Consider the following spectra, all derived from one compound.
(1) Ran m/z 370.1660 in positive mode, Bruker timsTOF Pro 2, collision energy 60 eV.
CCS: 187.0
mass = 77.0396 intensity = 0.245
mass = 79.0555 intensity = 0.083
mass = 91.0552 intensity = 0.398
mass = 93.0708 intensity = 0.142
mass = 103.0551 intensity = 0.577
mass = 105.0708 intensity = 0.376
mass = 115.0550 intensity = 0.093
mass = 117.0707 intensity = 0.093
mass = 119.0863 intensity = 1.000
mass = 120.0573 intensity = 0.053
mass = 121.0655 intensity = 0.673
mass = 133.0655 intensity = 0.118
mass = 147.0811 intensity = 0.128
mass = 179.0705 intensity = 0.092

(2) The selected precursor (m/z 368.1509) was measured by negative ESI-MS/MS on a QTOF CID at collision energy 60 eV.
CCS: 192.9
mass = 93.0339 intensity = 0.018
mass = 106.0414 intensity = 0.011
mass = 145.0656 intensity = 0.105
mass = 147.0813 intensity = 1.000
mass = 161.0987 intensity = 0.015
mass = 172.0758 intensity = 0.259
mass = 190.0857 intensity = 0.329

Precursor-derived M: 369.1587 from 370.1660 as [M+H]+, 369.1582 from 368.1509 as [M-H]-.
- what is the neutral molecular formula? C21H23NO5
- Major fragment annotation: from the [M-H]- precursor, 190.0857 C11H12NO2-, 172.0758 C11H10NO-, 147.0813 C10H11O-, 145.0656 C10H9O-
- Assigned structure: Cc1cc2c(cc1C)OC(C(=O)NCCc1ccc(OCC(=O)O)cc1)C2
